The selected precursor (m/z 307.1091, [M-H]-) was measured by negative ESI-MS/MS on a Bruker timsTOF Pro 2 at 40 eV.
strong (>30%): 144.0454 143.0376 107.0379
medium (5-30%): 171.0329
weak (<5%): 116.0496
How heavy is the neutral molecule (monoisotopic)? 308.1161. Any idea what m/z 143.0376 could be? C9H5NO-. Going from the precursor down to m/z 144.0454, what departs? C9H9NO2. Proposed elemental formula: C18H16N2O3. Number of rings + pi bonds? 12. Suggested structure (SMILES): c1[nH]c(=O)c2ccccc2c1C(=O)Nc1ccc(OCC)cc1.
